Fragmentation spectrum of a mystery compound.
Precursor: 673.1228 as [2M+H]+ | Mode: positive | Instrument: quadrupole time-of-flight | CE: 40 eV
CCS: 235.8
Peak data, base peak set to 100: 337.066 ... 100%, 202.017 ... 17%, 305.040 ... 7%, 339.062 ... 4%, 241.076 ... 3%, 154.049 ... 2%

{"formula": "C15H13FN2O4S", "smiles": "COC(=O)c1ccc(S(=O)(=O)N2CCc3c(F)cccc32)cn1"}
